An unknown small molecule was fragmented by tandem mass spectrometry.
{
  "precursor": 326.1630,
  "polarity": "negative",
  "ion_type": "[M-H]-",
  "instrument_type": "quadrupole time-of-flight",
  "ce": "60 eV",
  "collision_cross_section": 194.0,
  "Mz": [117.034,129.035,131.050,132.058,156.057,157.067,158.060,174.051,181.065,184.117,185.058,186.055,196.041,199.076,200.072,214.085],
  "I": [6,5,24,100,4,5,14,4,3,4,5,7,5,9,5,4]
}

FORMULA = C17H21N5O2
SMILES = n1nn[nH]c1C1CCCN(C(=O)c2ccc(OC)c(C3CC3)c2)C1
NAME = 1-(3-cyclopropyl-4-methoxybenzoyl)-3-(1H-1,2,3,4-tetrazol-5-yl)piperidine
